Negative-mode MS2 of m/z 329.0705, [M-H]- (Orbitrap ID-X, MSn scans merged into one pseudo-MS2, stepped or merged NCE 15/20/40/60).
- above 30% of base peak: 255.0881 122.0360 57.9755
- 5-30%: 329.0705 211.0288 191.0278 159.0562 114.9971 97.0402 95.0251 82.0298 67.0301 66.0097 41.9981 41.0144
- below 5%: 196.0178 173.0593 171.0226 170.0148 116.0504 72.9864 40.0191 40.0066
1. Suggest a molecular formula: C15H14N4O3S
2. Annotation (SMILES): Cc1cc(NC(=O)CSc2nnc(Cc3ccccc3)o2)no1
